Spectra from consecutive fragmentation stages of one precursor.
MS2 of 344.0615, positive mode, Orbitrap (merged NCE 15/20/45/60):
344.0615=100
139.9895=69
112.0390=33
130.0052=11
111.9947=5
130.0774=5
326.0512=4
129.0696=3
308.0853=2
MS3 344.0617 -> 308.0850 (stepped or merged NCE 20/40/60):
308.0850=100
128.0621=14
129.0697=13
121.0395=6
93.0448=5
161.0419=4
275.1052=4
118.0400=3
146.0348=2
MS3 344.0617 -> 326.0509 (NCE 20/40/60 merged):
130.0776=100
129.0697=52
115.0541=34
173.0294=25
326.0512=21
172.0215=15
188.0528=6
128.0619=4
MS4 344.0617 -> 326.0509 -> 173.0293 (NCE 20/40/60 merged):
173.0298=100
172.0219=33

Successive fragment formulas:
C17H15ClN3OS+ -(ClH)-> C17H14N3OS+
C17H15ClN3OS+ -(H2O)-> C17H13ClN3S+ -(C7H6ClN2)-> C10H7NS+
State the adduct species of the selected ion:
[M+H]+
Chemical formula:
C17H14ClN3OS
Proposed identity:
2-chloro-N-[4-(2,4-dimethylphenyl)-1,3-thiazol-2-yl]pyridine-3-carboxamide
Connectivity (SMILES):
c1(C(=O)Nc2nc(-c3ccc(C)cc3C)cs2)cccnc1Cl
